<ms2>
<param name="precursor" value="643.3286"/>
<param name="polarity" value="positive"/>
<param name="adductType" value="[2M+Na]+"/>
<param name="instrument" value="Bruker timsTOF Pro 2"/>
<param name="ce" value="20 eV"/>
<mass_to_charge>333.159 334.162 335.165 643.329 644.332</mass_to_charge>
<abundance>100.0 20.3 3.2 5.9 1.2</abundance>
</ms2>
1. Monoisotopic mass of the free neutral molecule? 310.1693
2. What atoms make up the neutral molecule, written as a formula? C16H23FN2O3
